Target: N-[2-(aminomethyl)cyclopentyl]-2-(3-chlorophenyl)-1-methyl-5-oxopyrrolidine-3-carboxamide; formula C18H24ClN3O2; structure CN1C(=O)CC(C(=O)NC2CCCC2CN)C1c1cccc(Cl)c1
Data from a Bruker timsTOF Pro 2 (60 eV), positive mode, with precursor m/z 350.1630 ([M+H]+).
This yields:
[79.0549] 0.06
[81.0701] 0.04
[89.0397] 0.03
[98.0983] 0.03
[110.9994] 0.03
[115.0546] 0.79
[116.0621] 0.79
[125.0157] 0.05
[144.0573] 0.06
[145.0903] 0.02
[149.0152] 0.15
[151.0312] 1.00
[152.0283] 0.03
[154.0426] 0.91
[177.0116] 0.06
Ion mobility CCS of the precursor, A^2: 188.7
